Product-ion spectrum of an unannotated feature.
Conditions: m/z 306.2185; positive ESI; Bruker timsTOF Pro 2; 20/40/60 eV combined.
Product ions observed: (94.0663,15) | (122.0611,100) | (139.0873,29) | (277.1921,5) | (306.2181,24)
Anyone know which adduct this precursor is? [M+H]+
Monoisotopic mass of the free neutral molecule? 305.2103
Molecular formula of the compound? C17H27N3O2
What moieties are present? amide; primary amine; pyridine
Deduced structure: Cc1c[nH]c(=O)c(CNC(=O)C(CN)C2CCCCCC2)c1
Name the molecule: 3-amino-2-cycloheptyl-N-[(5-methyl-2-oxo-1,2-dihydropyridin-3-yl)methyl]propanamide
